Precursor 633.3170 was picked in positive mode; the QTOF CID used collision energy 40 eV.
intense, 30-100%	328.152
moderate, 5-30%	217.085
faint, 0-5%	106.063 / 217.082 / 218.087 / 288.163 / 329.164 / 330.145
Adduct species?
[2M+Na]+
Determine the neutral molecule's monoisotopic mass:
305.1627
Fragment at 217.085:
C13H13O3+
Neutral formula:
C17H23NO4
What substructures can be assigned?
carboxylic acid, amide, benzene ring, piperidine
Canonical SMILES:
CC(C)OCc1ccc(C(=O)N2CCCCC2C(=O)O)cc1
